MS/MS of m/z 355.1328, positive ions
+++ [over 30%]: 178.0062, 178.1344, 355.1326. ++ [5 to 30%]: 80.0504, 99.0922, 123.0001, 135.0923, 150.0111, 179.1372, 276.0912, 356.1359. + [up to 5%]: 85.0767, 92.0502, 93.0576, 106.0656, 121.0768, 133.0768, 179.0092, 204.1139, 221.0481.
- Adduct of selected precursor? [M+H]+
- Give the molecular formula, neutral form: C19H19ClN4O
- What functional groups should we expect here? amide, tertiary amine, benzene ring, pyridine, indole, piperazine, aryl chloride
- Inferred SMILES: O=C(c1cc2cc(Cl)ccc2[nH]1)N1CCN(Cc2ccncc2)CC1
- MS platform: Bruker timsTOF Pro 2
- Which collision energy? stepped 20/40/60 eV
- Collision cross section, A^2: 199.5
